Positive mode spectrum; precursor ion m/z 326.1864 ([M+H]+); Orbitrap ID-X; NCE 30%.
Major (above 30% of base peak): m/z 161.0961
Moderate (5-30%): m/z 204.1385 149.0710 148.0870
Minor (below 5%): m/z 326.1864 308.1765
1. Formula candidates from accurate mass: C10H25FN7O2P (0.0 ppm), C19H23N3O2 (+0.3 ppm), C12H23N9S (-1.8 ppm), C13H29Cl2N5 (-2.7 ppm), C14H23F4N3O (+4.3 ppm); 13 CHNOPSFCl formulas within 5 ppm
2. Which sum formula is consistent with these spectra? C19H23N3O2
3. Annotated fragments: 161.0961 C11H13O+, 149.0710 C8H9N2O+, 148.0870 C8H10N3+
